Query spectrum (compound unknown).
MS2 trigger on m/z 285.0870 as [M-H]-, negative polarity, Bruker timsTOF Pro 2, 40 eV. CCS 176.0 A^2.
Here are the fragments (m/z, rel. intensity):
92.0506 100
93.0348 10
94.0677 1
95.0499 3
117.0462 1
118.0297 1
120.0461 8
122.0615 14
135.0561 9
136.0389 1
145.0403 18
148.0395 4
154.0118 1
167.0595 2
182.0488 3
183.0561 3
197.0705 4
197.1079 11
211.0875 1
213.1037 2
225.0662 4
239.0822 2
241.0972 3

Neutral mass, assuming [M-H]-: 285.0870 + 1.0073 = 286.0943 Da.
Searched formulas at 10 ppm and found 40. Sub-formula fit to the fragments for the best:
C9H15N6O3P -0.2 ppm, 95%
C8H11FN8O3 +1.6 ppm, 95%
C15H14N2O4 -3.8 ppm, 99%
C11H10N8O2 +5.6 ppm, 93%
C12H15FN2O5 -7.8 ppm, 94%
Only C15H14N2O4 explains m/z 197.1079, assigning it to C13H13N2-; C9H15N6O3P does not.
Fragment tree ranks C15H14N2O4 first (-3.8 ppm, RDBE 10).
My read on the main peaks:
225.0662 C13H9N2O2-, loss of C2H4O2
197.1079 C13H13N2-, loss of C2O4
197.0705 C12H9N2O-, loss of C3H4O3
145.0403 C8H5N2O-, loss of C7H8O3
135.0561 C7H7N2O-, loss of C8H6O3
122.0615 C7H8NO-, loss of C8H5NO3
120.0461 C7H6NO-, loss of C8H7NO3
93.0348 C6H5O-, loss of C9H8N2O3
92.0506 C6H6N-, loss of C9H7NO4
Substructures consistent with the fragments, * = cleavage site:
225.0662 *c1ccncc1C(=O)N1CCc2occc2C1*
145.0403 *CN(*)C(=O)c1cnccc1C
135.0561 *N(*)C(=O)c1cnccc1C
122.0615 *C(=O)c1cnccc1C
ID: Cc1ccncc1C(=O)N1CCc2occc2C1C(=O)O  FORMULA: C15H14N2O4
